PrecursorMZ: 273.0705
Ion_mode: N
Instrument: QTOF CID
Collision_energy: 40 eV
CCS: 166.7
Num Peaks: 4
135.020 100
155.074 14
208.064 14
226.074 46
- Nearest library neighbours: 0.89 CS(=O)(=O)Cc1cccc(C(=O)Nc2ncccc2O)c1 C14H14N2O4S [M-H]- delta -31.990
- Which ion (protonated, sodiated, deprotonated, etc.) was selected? [M-H]-
- Calc. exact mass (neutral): 274.0776
- State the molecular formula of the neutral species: C14H14N2O2S
- The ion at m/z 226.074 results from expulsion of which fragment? CH3S
- Structure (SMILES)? CSCc1cccc(C(=O)Nc2ncccc2O)c1
- What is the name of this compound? N-(3-hydroxypyridin-2-yl)-3-[(methylsulfanyl)methyl]benzamide
